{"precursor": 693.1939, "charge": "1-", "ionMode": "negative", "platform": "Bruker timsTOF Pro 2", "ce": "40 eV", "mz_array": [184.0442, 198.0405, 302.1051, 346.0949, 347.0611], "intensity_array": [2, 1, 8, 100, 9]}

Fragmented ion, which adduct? [2M-H]-
Determine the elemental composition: C15H19F2NO4S
Determine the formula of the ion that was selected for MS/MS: C30H37F4N2O8S2-
Rings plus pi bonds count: 6
SMILES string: C(Cc1ccc(S(=O)(=O)NCC2C(C)(C)C2(F)F)cc1)C(=O)O
What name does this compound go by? 3-(4-{[(2,2-difluoro-3,3-dimethylcyclopropyl)methyl]sulfamoyl}phenyl)propanoic acid
